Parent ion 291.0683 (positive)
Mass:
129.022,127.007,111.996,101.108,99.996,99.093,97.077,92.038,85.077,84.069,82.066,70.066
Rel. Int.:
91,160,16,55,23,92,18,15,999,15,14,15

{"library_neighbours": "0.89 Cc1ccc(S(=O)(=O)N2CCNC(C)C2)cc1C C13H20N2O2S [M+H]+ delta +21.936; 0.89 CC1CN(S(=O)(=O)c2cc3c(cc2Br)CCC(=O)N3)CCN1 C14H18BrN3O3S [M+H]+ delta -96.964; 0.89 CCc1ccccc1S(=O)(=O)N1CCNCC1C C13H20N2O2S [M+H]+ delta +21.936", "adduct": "[M+H]+", "neutral_mass": "290.0604", "candidate_formulas": "C10H15ClN4O2S (+2.1 ppm), C10H14F4O3S (+3.6 ppm), C13H13F3O2S (+7.5 ppm), C11H14O9 (-9.5 ppm); 53 CHNOPSFCl formulas within 10 ppm", "formula": "C10H15ClN4O2S", "precursor_ion": "C10H16ClN4O2S+", "smiles": "CC1CNCCN1S(=O)(=O)c1cc(Cl)cnc1N", "instrument": "Bruker timsTOF Pro 2", "collision_energy": "40 eV", "ccs": "163.7"}
